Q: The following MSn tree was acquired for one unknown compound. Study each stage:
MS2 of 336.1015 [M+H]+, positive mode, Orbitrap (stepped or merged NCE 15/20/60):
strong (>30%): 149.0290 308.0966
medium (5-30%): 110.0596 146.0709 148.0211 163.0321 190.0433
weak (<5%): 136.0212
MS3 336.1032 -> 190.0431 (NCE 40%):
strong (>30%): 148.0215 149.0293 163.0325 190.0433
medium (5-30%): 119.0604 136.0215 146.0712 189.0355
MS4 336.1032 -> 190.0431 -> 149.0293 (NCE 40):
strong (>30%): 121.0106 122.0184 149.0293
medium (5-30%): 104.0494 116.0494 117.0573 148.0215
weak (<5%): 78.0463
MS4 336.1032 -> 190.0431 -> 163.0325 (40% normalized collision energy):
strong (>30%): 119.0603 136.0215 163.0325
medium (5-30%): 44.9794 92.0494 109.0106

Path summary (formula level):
C16H14N7S+ -(C7H6N4)-> C9H8N3S+ -(CHN2)-> C8H7NS+
C16H14N7S+ -(C7H6N4)-> C9H8N3S+ -(CHN)-> C8H7N2S+
1. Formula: C16H13N7S
2. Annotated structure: c1cc(-c2csc(Nc3ncccc3C)n2)cc(-n2cnnn2)c1
